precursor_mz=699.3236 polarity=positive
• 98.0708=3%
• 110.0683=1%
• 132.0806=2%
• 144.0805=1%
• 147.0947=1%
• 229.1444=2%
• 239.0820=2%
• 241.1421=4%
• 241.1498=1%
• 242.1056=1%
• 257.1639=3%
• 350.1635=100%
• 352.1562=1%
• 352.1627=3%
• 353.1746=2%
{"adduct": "[2M+H]+", "formula": "C16H23N5O2S", "rdbe": "8", "smiles": "CCc1nc(CNc2cccc3c2CCN(S(=O)(=O)CC)C3)n[nH]1", "instrument": "Bruker timsTOF Pro 2", "collision_energy": "stepped 20/40/60 eV", "ccs": "248.8"}
